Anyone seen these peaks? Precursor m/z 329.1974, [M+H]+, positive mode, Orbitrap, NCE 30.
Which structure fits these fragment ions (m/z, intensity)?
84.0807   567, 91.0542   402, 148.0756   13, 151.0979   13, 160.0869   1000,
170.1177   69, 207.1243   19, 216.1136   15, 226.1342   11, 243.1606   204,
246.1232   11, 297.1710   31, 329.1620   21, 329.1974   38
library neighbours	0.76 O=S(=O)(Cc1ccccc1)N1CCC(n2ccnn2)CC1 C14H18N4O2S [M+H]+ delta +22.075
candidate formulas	C10H26ClFN8O (-0.3 ppm), C18H24N4O2 (+0.6 ppm), C12H30Cl2N6 (-2.4 ppm); 16 CHNOPSFCl formulas within 5 ppm
formula	C18H24N4O2
smiles	COCCC(=O)N1CCCCC1c1nncn1Cc1ccccc1
name	1-[2-(4-BENZYL-4H-1,2,4-TRIAZOL-3-YL)PIPERIDIN-1-YL]-3-METHOXYPROPAN-1-ONE
